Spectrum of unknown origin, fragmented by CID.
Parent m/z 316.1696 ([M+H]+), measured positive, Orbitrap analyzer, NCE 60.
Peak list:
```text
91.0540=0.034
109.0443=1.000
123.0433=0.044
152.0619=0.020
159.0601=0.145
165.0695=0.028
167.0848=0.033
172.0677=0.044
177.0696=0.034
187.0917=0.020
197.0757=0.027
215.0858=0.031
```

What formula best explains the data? C19H22FNO2
What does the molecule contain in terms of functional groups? secondary amine; benzene ring; aryl fluoride
Deduced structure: Fc1ccccc1COc1cccc(CNCC2CCCO2)c1
